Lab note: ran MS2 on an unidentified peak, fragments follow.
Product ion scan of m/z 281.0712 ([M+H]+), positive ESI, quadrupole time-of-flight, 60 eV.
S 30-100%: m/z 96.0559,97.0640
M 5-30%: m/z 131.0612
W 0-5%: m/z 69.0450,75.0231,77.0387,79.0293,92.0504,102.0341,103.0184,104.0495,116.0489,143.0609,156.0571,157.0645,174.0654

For [M+H]+ the neutral molecule weighs 281.0712 - 1.0073 = 280.0639.
Taking C11H12N4O3S from the 43 candidates at 10 ppm (+3.3 ppm error, RDBE 8).
With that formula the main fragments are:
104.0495 C7H6N+, loss of C4H7N3O3S
96.0559 C4H6N3+, loss of C7H7NO3S
Compound: Cn1ccc(NS(=O)(=O)c2ccc(C(N)=O)cc2)n1; Formula: C11H12N4O3S
